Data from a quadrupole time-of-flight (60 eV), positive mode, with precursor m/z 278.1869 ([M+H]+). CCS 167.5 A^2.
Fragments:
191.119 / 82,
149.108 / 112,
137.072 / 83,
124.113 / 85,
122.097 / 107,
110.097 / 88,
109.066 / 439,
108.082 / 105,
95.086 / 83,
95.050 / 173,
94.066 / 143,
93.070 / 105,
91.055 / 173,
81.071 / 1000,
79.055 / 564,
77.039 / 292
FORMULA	C15H23N3O2
SMILES	OCCCN1CC2CCCC2(c2nnc(C3CC3)o2)C1
